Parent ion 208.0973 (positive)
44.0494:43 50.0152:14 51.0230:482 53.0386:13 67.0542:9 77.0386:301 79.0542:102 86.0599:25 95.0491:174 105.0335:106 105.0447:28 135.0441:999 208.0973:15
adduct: [M+H]+
candidate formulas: C11H13NO3 (+2.3 ppm), C8H14FNO4 (-3.2 ppm), C9H15F2NS (+3.4 ppm)
formula: C11H13NO3
fragments: 135.0441 C8H7O2+; 105.0335 C7H5O+; 95.0491 C6H7O+; 79.0542 C6H7+; 77.0386 C6H5+; 44.0494 C2H6N+
diagnostic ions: 135.0441 = methylenedioxybenzyl or methoxybenzoyl, 77.0386 = phenyl
class: Organoheterocyclic compounds / Benzodioxoles
groups: amide; benzene ring
smiles: CC(=O)N(C)Cc1ccc2c(c1)OCO2
instrument: Orbitrap ID-X, MSn scans merged into one pseudo-MS2
collision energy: merged NCE 15/20/40/60
